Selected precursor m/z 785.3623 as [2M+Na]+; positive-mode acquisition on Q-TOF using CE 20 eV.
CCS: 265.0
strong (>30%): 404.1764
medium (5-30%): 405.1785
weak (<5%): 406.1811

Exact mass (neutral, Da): 381.1864
Candidate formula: C19H25F2N3O3
